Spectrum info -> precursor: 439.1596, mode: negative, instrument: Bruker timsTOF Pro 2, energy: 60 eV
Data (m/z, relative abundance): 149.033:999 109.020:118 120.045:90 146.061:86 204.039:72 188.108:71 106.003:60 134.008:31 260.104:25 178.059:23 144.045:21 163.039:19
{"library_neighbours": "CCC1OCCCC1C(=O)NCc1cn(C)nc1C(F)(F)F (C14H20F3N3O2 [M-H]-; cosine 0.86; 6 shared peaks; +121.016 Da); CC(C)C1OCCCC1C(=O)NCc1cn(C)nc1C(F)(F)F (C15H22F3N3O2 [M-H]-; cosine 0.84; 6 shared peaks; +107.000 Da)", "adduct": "[M+HCOO]-", "candidate_formulas": "C19H21F3N4O2 (-0.7 ppm), C14H27F4N2O4P (-7.8 ppm), C24H23FO4 (+8.5 ppm); 122 CHNOPSFCl formulas within 10 ppm", "formula": "C19H21F3N4O2", "precursor_ion": "C20H22F3N4O4-", "smiles": "Cn1cc(CNC(=O)C2CCCN(C(=O)c3ccccc3)C2)c(C(F)(F)F)n1", "name": "1-benzoyl-N-{[1-methyl-3-(trifluoromethyl)-1H-pyrazol-4-yl]methyl}piperidine-3-carboxamide"}
